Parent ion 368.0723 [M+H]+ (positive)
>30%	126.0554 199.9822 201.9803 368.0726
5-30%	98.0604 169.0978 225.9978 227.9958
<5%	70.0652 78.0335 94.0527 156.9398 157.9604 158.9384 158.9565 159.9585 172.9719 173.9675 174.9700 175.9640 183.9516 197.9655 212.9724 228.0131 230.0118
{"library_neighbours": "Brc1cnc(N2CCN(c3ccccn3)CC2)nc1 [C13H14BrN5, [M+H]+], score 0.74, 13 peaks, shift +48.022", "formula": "C14H18BrN5O2", "groups": "imide; tertiary amine; piperazine; pyrimidine; aryl bromide", "smiles": "O=C1CCC(=O)N1CCN1CCN(c2ncc(Br)cn2)CC1", "instrument": "Bruker timsTOF Pro 2", "collision_energy": "stepped 20/40/60 eV", "ccs": "179.8"}
